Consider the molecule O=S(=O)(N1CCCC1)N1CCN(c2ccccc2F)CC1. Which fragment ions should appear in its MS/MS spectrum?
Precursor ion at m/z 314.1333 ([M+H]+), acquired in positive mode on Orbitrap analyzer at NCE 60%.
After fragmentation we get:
56.0493|383 (C3H6N+)
122.0399|23 (C7H5FN+)
138.0712|999 (C8H9FN+)
150.0713|26 (C9H9FN+)
152.0868|58 (C9H11FN+)
177.0823|28 (C10H10FN2+)
179.0979|79 (C10H12FN2+)
